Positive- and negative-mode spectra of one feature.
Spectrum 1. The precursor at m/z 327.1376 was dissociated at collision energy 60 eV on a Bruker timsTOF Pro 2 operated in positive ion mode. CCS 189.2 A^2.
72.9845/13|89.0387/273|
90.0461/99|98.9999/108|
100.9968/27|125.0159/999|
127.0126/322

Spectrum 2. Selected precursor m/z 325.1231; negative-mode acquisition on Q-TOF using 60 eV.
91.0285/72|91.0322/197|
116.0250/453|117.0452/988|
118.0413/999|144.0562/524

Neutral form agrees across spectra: 326.1303 from 327.1376 as [M+H]+, 326.1304 from 325.1231 as [M-H]-.
Formula: C18H19ClN4
Fragments: from the [M-H]- precursor, 144.0562 C8H6N3-; 118.0413 C6H4N3-; 117.0452 C7H5N2-; 116.0250 C6H2N3-; 91.0285 C5H3N2-
Smiles: N#Cc1ccc(NC2CCN(Cc3ccc(Cl)cc3)CC2)nc1
